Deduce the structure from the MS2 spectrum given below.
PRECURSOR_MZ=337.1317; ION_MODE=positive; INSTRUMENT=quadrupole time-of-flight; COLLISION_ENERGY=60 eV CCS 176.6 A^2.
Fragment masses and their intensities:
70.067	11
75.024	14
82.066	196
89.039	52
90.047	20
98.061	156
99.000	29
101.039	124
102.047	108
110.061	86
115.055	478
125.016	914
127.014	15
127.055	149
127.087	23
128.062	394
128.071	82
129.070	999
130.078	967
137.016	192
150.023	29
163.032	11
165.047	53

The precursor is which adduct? [M+H]+
What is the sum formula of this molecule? C17H21ClN2O3
Moieties: carboxylic acid, amide, secondary amine, benzene ring, piperidine, aryl chloride
Structure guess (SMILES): c1cccc(C2(NC(=O)C3CCC(C(=O)O)NC3)CCC2)c1Cl
